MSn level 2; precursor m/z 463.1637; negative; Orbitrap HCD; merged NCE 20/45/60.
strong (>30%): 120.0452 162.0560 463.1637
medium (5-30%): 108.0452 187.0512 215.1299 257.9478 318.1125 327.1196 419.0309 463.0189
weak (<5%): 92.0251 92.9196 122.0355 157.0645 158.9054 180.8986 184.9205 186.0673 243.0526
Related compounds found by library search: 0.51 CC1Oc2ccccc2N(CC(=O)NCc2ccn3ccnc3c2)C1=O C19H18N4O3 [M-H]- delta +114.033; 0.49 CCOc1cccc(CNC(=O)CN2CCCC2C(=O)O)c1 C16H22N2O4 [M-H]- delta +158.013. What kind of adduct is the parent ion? [M-H]-. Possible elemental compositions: C19H33ClF3O5P (+0.8 ppm), C19H27F3N4O4S (+1.0 ppm), C24H25ClN6O2 (-3.8 ppm); 136 CHNOPSFCl formulas within 5 ppm. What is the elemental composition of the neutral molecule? C24H25ClN6O2. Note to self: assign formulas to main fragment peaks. 162.0560 C9H8NO2-; 120.0452 C7H6NO-; 108.0452 C6H6NO-. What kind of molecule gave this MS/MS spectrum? Piperazines. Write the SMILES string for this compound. CN1CCN(c2ccc(Nc3ncc(Cl)c(Oc4cccc(NC(=O)C=C)c4)n3)cc2)CC1.
